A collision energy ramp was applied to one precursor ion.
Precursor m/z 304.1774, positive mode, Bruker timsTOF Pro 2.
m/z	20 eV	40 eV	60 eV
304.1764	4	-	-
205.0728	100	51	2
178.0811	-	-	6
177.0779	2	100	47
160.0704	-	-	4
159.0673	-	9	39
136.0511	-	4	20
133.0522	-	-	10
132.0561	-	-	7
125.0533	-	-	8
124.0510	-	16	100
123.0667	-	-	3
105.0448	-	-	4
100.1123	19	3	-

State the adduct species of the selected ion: [M+H]+. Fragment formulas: 205.0728 C9H9N4O2+; 177.0779 C8H9N4O+; 159.0673 C8H7N4+; 133.0522 C6H5N4+; 100.1123 C6H14N+. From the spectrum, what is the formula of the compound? C15H21N5O2. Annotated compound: N-cyclobutyl-N-ethyl-3-{1-methyl-4-oxo-1H,4H,5H-pyrazolo[3,4-d]pyrimidin-6-yl}propanamide. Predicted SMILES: CCN(C(=O)CCc1nc2c(cnn2C)c(=O)[nH]1)C1CCC1.
